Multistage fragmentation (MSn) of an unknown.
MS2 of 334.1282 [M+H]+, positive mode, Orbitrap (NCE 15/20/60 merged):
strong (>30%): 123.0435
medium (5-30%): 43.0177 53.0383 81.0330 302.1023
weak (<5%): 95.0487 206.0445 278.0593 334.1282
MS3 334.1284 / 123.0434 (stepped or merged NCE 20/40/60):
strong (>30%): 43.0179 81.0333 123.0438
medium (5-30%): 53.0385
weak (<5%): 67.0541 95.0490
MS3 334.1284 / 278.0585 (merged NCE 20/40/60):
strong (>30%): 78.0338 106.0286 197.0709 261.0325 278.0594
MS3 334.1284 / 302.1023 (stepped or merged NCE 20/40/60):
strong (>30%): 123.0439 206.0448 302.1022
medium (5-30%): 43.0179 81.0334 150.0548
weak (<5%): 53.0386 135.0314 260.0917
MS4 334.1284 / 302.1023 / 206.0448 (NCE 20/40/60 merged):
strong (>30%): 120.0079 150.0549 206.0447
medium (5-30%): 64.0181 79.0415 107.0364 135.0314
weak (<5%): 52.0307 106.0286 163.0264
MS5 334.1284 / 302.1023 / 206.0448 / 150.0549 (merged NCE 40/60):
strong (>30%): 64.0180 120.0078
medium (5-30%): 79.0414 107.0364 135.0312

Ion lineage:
C17H20NO6+, minus C10H13NO4 gives C7H7O2+
C17H20NO6+, minus CH4O gives C16H16NO5+, minus C6H8O gives C10H8NO4+, minus C2O2 gives C8H8NO2+
FORMULA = C17H19NO6
SMILES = COC(=O)c1cc(OC)c(OC)cc1NC(=O)c1cc(C)oc1C
